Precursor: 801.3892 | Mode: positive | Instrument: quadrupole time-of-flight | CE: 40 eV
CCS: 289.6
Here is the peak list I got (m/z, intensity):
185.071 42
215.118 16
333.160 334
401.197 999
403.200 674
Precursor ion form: [2M+H]+. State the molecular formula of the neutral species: C24H24N4O2. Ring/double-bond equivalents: 15. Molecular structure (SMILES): c1ccn(Cc2ccc(C(=O)N3CCC(c4nc5cccc(C)c5o4)CC3)cc2)n1.
